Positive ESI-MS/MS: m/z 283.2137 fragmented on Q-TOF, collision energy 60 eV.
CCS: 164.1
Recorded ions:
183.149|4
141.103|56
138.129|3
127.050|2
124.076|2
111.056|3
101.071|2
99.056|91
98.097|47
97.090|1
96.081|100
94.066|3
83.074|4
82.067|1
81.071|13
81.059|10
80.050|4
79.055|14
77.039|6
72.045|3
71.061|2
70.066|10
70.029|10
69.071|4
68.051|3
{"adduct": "[M+H]+", "neutral_mass": "282.2056", "precursor_ion": "C14H27N4O2+", "formula": "C14H26N4O2", "rdbe": "4", "smiles": "CC(C)N1CCCC(CNC(=O)N2CCNC(=O)C2)C1", "name": "3-oxo-N-{[1-(propan-2-yl)piperidin-3-yl]methyl}piperazine-1-carboxamide"}
